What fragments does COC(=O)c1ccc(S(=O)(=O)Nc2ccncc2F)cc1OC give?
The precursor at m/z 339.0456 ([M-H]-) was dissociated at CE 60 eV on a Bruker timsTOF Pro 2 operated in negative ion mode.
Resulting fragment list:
110.0286[494] 111.0364[1000] 154.0538[717] 181.0413[159] 182.0491[649] 201.0470[173] 218.0153[166] 246.0110[256]
